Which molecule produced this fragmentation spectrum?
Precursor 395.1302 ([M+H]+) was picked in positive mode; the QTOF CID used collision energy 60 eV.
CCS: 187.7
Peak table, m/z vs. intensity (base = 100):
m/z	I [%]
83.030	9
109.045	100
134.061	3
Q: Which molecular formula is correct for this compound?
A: C16H19FN6O3S
Q: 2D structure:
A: CC(C)CC(NS(=O)(=O)Cc1ccccc1F)c1nc(-c2nnc[nH]2)no1
